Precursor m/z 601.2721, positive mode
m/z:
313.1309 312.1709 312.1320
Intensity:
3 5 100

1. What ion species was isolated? [2M+Na]+
2. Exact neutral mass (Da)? 289.1426
3. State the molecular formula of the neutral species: C15H19N3O3
4. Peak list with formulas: 312.1320 C15H19N3NaO3+
5. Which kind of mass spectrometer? Bruker timsTOF Pro 2
6. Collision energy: 60 eV
7. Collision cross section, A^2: 234.3
